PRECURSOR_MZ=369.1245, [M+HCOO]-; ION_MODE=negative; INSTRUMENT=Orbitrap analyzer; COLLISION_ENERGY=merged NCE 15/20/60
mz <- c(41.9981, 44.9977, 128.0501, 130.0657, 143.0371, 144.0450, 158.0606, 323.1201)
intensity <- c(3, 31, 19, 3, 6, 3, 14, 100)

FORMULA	C19H17FN2O2
FRAGMENTS	323.1201 C19H16FN2O2-; 158.0606 C10H8NO-; 143.0371 C9H5NO-; 130.0657 C9H8N-; 128.0501 C9H6N-
NEUTRAL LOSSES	CH2O2 (formic acid from the adduct) to 323.1201
SMILES	COc1ccc2nccc(C(=O)NCCc3ccc(F)cc3)c2c1
